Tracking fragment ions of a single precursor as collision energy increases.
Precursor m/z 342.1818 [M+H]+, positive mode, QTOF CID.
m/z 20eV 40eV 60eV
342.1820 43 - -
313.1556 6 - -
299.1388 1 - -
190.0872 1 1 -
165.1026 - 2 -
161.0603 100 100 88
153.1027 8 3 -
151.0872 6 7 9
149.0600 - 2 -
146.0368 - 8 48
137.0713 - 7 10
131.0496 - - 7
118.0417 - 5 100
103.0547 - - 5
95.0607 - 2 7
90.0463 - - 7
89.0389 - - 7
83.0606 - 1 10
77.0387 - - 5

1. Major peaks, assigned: 161.0603 C10H9O2+
2. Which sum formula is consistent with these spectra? C19H23N3O3
3. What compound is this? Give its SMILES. COc1ccc2oc(CNCC3CCOC3c3ccnn3C)cc2c1
